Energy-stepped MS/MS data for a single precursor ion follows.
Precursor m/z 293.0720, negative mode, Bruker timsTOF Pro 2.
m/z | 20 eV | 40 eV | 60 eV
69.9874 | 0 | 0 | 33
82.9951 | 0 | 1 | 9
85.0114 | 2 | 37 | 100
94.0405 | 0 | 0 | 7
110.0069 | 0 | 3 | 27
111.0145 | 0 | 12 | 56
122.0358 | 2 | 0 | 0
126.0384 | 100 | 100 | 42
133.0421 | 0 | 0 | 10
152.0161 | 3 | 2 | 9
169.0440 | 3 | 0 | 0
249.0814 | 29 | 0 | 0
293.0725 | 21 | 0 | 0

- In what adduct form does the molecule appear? [M-H]-
- Molecular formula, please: C12H14N4O3S
- What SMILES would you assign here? Cc1nc(CC(=O)Nc2ccn(CC(=O)O)n2)c(C)s1
